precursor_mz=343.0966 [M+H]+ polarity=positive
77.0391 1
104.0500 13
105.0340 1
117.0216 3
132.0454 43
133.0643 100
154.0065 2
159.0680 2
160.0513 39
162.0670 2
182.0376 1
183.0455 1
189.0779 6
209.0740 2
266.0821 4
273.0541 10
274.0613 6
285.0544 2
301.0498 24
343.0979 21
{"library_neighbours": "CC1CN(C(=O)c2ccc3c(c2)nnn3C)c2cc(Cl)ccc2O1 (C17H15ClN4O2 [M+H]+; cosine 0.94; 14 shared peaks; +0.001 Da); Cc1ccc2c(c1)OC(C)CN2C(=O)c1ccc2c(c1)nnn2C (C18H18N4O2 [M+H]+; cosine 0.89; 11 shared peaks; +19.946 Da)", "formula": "C17H15ClN4O2", "name": "8-chloro-2-methyl-4-(1-methyl-1H-1,2,3-benzotriazole-5-carbonyl)-3,4-dihydro-2H-1,4-benzoxazine", "smiles": "CC1CN(C(=O)c2ccc3c(c2)nnn3C)c2cccc(Cl)c2O1", "instrument": "Bruker timsTOF Pro 2", "collision_energy": "40 eV", "ccs": "182.6"}
